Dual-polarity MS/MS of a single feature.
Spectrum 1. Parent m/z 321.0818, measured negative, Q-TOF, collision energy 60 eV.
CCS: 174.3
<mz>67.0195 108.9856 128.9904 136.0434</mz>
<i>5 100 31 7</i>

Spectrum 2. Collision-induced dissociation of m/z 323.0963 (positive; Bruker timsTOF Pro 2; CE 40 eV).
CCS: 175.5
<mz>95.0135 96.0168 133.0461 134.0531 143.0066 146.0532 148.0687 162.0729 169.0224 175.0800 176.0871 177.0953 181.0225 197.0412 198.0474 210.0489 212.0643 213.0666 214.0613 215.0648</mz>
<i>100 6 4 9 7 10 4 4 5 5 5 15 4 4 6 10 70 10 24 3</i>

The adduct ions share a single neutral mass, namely 322.0891 from 321.0818 as [M-H]-; 322.0890 from 323.0963 as [M+H]+.
Q: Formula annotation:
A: C16H16ClFN2O2
Q: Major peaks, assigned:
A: from the [M+H]+ precursor, 212.0643 C11H12ClFN+; 210.0489 C11H10ClFN+; 177.0953 C11H12FN+; 146.0532 C10H7F+; 95.0135 C5H3O2+
Q: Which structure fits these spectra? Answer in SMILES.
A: CN1CCC(NC(=O)c2ccoc2)C1c1ccc(Cl)c(F)c1
